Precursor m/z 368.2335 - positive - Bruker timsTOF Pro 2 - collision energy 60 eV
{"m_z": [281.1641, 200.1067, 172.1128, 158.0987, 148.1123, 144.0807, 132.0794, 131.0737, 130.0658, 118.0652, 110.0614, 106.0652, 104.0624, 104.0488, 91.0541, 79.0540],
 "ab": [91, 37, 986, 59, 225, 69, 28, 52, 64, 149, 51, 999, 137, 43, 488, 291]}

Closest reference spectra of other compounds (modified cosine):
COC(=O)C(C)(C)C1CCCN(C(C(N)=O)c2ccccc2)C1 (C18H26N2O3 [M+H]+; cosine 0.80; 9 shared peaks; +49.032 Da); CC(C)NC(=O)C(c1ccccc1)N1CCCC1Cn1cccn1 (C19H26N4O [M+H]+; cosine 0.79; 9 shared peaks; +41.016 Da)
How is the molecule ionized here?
[M+H]+
MolecularFormula:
C22H29N3O2
RDBE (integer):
10
SMILES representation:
Cc1cnccc1OC1CCN(C(C(=O)NC(C)C)c2ccccc2)CC1
Name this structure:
2-{4-[(3-methylpyridin-4-yl)oxy]piperidin-1-yl}-2-phenyl-N-(propan-2-yl)acetamide
